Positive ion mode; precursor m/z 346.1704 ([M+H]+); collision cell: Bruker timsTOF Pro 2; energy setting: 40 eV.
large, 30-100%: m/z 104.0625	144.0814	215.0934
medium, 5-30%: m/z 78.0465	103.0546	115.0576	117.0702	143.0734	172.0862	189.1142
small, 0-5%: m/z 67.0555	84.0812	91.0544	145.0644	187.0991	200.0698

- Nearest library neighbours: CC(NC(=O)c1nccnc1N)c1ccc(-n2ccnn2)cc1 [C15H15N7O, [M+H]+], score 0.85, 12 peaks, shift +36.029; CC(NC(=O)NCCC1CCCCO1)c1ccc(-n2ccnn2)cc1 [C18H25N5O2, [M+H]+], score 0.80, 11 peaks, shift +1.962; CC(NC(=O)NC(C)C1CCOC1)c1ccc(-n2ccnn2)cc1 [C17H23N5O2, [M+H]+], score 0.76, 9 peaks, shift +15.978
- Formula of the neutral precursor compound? C17H23N5OS
- Translate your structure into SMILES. CSC1(CNC(=O)NC(C)c2ccc(-n3ccnn3)cc2)CCC1
